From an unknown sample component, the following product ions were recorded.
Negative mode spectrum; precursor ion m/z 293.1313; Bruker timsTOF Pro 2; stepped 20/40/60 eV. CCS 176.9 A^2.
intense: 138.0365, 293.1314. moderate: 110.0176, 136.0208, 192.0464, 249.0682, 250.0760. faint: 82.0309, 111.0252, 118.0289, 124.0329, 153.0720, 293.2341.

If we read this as [M-H]-, the neutral should be 293.1313 + 1.0073 = 294.1386 Da.
Accurate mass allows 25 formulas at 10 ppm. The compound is C15H19FN2O3 (+2.1 ppm, 7 rings plus double bonds).
So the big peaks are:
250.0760 C12H11FN2O3-, loss of C3H7
249.0682 C12H10FN2O3-, loss of C3H8
192.0464 C10H7FNO2-, loss of C5H11NO
138.0365 C7H5FNO-, loss of C8H13NO2
136.0208 C7H3FNO-, loss of C8H15NO2
124.0329 C7H5FO-, loss of C8H13N2O2
111.0252 C6H4FO-, loss of C9H14N2O2
110.0176 C6H3FO-, loss of C9H15N2O2
Record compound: N-{[3-fluoro-4-(propan-2-yloxy)phenyl]methyl}-5-oxopyrrolidine-2-carboxamide [C15H19FN2O3] CC(C)Oc1ccc(CNC(=O)C2CCC(=O)N2)cc1F
